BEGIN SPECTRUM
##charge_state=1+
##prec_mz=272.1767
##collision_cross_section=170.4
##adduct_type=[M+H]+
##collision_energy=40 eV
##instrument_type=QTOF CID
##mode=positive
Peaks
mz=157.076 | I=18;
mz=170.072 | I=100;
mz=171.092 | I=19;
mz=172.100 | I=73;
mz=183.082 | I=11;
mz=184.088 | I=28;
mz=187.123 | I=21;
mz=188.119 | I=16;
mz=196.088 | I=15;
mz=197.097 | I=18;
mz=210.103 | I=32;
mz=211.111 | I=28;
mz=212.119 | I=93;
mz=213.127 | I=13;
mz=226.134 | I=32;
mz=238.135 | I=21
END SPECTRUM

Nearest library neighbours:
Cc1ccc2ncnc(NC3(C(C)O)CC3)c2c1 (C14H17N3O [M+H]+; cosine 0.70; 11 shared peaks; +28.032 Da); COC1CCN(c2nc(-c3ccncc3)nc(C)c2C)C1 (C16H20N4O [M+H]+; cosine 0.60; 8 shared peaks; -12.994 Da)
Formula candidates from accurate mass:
C13H22FN3O2 (-0.7 ppm), C16H21N3O (+3.5 ppm), C9H18FN9 (+9.2 ppm); 9 CHNOPSFCl formulas within 10 ppm
From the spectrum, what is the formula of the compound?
C16H21N3O
Annotated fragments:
212.119 C13H14N3+; 172.100 C11H12N2+; 170.072 C10H8N3+
Tentative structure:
n1cnc(NC2(C(C)O)CC2)c2cc(C(C)C)ccc12
